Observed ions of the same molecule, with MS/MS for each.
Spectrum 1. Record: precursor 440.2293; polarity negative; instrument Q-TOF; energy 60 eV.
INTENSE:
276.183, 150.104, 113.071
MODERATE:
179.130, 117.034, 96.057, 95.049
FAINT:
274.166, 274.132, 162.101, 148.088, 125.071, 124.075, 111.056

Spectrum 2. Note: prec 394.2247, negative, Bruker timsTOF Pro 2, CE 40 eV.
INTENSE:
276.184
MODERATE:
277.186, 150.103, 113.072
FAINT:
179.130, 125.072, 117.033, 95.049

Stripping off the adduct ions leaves 395.2311 from 440.2293 as [M+HCOO]-, 395.2320 from 394.2247 as [M-H]-.
Which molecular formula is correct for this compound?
C22H29N5O2
Major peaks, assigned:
from the [M-H]- precursor, 276.184 C14H22N5O-; 179.130 C9H15N4-; 150.103 C8H12N3-; 113.072 C5H9N2O-
Which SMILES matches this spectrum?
O=C(NCCc1nnc2n1CCCCC2)C1CCCN1C(=O)Cc1ccccc1
